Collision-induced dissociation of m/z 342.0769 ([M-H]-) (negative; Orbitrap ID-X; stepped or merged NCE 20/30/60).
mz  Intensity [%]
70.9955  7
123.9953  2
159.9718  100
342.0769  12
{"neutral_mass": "343.0854", "candidate_formulas": "C8H16Cl2FN9O (+0.8 ppm), C9H13F4N7OS (+1.0 ppm), C22H14FNS (+3.1 ppm), C14H19ClN3O3P (-3.1 ppm), C15H19Cl2N3O2 (-3.7 ppm); 46 CHNOPSFCl formulas within 5 ppm", "formula": "C15H19Cl2N3O2", "name": "1-(3,4-Dichlorophenyl)-3-[1-(oxan-4-yl)azetidin-3-yl]urea", "smiles": "O=C(Nc1ccc(Cl)c(Cl)c1)NC1CN(C2CCOCC2)C1"}
